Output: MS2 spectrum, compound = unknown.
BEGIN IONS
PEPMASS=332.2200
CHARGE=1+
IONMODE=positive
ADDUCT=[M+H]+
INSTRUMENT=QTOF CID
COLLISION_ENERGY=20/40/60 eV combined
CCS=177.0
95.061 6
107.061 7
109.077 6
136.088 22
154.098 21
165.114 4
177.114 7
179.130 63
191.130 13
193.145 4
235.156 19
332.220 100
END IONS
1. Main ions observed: 235.156 C12H19N4O+; 191.130 C10H15N4+; 179.130 C9H15N4+; 154.098 C7H12N3O+; 136.088 C7H10N3+
2. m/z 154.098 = C7H12N3O+
3. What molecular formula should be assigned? C16H25N7O
4. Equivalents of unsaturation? 8
5. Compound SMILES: n1(CC2CN(c3nc(C)cc(N(C)C)n3)CCO2)nc(C)nc1C
